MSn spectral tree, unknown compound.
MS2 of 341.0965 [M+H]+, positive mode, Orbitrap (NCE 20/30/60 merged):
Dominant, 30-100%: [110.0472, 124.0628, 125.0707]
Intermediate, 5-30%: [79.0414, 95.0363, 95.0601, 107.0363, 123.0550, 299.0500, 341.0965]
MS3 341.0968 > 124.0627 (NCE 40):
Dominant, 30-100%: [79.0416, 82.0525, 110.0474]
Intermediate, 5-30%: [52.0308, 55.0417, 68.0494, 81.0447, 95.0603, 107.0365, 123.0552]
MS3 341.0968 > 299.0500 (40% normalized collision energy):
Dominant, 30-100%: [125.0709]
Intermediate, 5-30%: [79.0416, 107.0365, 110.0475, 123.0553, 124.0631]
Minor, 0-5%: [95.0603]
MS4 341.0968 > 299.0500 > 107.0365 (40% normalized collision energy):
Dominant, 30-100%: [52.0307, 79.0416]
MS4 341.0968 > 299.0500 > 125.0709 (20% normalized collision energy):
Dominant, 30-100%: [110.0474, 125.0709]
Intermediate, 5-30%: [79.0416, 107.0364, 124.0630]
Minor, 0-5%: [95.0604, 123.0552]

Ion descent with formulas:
C15H18FN2O4S+ -(C9H10FO3S)-> C6H8N2O+
C15H18FN2O4S+ -(C3H6)-> C12H12FN2O4S+ -(C6H7FNO3S)-> C6H5NO+
C15H18FN2O4S+ -(C3H6)-> C12H12FN2O4S+ -(C6H3FO3S)-> C6H9N2O+
Q: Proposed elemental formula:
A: C15H17FN2O4S
Q: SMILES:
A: COc1ncccc1NS(=O)(=O)c1cc(F)ccc1OC(C)C
